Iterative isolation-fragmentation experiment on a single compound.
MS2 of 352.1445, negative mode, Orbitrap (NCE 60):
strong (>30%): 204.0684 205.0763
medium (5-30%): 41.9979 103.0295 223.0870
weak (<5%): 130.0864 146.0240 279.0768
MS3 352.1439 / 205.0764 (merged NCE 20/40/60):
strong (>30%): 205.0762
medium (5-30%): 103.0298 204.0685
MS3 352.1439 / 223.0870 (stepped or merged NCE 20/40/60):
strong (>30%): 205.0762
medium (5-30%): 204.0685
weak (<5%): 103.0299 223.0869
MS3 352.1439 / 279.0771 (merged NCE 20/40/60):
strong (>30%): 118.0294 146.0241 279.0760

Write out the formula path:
C23H18N3O-, minus C9H9NO gives C14H9N2-
Determine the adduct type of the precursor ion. [M-H]-. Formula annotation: C23H19N3O. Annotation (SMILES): O=C(NCCc1ccccc1)c1cc(-c2cccnc2)nc2ccccc12.
